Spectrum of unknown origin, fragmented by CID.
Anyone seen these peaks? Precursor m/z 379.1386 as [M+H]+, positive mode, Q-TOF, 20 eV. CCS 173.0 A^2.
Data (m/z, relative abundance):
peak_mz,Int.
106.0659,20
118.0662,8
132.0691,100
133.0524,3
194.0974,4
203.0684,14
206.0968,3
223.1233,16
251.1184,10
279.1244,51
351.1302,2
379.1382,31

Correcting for [M+H]+, the parent compound comes out at 379.1386 - 1.0073 = 378.1313 Da.
formula_candidates=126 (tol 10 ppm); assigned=C18H17F3N4O2; error=+2.5 ppm; rdbe=11
Fragment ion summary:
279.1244 C16H15N4O+, loss of C2H3F3O
203.0684 C10H10F3O+, loss of C8H8N4O
The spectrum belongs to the C18H17F3N4O2 compound C(C(=O)NCc1ccc(COCC(F)(F)F)cc1)n1nnc2ccccc21.
